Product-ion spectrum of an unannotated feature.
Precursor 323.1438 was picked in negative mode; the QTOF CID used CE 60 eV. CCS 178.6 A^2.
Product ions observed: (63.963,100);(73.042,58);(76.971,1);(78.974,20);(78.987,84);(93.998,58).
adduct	[M-H]-
fragments	78.987 CH3O2S-, 73.042 C2H5N2O-, 63.963 O2S-
formula	C16H24N2O3S
smiles	CC(C)c1ccc2c(c1)C(NC(=O)CNS(C)(=O)=O)CCC2
